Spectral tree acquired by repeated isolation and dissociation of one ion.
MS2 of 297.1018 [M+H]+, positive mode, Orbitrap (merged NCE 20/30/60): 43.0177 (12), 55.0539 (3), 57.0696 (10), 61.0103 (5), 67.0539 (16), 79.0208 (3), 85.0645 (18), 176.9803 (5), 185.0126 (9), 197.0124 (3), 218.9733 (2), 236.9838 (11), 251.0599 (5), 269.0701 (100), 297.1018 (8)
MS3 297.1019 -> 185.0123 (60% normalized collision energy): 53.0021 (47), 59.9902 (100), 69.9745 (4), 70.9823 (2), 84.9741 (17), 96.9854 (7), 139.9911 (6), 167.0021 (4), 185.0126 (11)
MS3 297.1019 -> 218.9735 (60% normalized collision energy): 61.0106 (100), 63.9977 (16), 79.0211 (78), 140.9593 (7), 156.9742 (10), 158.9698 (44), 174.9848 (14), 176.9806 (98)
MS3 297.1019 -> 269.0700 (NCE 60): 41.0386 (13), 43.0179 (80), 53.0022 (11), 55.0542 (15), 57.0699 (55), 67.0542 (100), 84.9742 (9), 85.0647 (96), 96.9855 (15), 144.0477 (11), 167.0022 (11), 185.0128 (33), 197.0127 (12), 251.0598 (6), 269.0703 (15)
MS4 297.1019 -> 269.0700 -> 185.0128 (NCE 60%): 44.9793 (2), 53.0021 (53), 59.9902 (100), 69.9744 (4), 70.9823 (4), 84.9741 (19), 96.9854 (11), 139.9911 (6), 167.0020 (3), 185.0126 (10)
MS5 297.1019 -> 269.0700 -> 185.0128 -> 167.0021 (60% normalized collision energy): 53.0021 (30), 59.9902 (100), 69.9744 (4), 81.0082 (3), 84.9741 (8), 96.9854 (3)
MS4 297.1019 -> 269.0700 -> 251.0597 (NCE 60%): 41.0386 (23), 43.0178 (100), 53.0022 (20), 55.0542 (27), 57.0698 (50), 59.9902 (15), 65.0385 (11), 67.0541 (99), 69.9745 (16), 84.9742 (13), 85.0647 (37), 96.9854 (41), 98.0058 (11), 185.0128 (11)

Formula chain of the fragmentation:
C12H17N4O3S+ -(C7H12O)-> C5H5N4O2S+
C12H17N4O3S+ -(C4H16N)-> C8HN3O3S+
C12H17N4O3S+ -(C2H4)-> C10H13N4O3S+ -(C5H8O)-> C5H5N4O2S+ -(H2O)-> C5H3N4OS+
C12H17N4O3S+ -(C2H4)-> C10H13N4O3S+ -(H2O)-> C10H11N4O2S+
Formula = C12H16N4O3S
Smiles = CCOC(=O)c1ncn2nc(NCC3CCCO3)sc12
